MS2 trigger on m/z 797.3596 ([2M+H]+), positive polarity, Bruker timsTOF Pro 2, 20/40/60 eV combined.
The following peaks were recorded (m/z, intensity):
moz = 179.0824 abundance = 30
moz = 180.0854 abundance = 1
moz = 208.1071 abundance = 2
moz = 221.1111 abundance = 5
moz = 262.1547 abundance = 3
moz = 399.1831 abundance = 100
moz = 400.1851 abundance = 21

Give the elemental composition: C21H23FN4O3. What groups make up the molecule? amide; nitrile; benzene ring; piperidine; pyrazole; aryl fluoride. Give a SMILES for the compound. CC1Cc2c(C(=O)N3CCC(Oc4ccc(C#N)cc4F)CC3)n[nH]c2C(C)O1.
